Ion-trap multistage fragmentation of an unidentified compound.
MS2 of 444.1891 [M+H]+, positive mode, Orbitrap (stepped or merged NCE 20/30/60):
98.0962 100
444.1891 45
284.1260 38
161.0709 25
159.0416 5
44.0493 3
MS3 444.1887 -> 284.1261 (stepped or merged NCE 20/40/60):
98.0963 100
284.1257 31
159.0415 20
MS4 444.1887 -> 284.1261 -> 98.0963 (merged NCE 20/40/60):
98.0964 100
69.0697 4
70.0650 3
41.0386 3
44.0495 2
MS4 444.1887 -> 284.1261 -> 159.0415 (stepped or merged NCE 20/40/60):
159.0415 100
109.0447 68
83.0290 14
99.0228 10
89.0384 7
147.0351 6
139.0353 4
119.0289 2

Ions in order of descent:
C24H25F3N3O2+ -(C9H8N2O)-> C15H17F3NO+ -(C9H5F3O)-> C6H12N+
C24H25F3N3O2+ -(C9H8N2O)-> C15H17F3NO+ -(C7H11NO)-> C8H6F3+
Which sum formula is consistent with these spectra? C24H24F3N3O2. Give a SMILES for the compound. Cc1nc2ccccc2c(=O)n1CC1CCN(C(=O)Cc2cccc(C(F)(F)F)c2)CC1.
